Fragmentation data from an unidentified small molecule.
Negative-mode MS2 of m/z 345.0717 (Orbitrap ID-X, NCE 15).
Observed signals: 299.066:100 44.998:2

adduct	[M+HCOO]-
formula	C16H13FN2OS
smiles	Cc1nc2ccc(NC(=O)Cc3ccc(F)cc3)cc2s1
